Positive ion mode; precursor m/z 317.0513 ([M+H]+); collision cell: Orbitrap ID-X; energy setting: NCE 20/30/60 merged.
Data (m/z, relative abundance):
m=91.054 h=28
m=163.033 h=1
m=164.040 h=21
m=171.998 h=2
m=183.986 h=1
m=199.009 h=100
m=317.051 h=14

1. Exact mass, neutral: 316.0437
2. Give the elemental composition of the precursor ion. C16H14ClN2OS+
3. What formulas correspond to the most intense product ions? 199.009 C8H8ClN2S+, 164.040 C8H8N2S+, 91.054 C7H7+
4. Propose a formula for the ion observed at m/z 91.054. C7H7+
5. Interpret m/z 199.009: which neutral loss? C8H6O
6. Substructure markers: 91.054 = benzyl/tropylium
7. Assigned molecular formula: C16H13ClN2OS
8. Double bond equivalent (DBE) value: 11
9. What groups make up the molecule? amide; benzene ring; thiazole; aryl chloride
10. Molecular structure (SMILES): Cc1cc2sc(NC(=O)Cc3ccccc3)nc2cc1Cl
